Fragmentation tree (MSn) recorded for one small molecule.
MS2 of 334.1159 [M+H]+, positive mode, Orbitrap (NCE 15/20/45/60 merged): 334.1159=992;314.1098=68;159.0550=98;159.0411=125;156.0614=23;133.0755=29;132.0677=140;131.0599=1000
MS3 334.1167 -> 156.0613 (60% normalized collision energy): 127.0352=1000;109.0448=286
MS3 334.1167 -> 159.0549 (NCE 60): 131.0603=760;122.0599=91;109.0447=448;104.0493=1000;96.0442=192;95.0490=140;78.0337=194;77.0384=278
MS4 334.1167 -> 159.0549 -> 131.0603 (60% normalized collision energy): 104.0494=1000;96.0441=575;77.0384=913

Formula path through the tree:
C17H15F3N3O+ -(C9H7FN2O)-> C8H8F2N+
C17H15F3N3O+ -(C8H8F3N)-> C9H7N2O+ -(CO)-> C8H7N2+
1. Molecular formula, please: C17H14F3N3O
2. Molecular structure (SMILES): O=C(Cc1c[nH]c2ncccc12)NCc1ccc(C(F)(F)F)cc1
3. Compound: 2-{1H-PYRROLO[2,3-B]PYRIDIN-3-YL}-N-{[4-(TRIFLUOROMETHYL)PHENYL]METHYL}ACETAMIDE
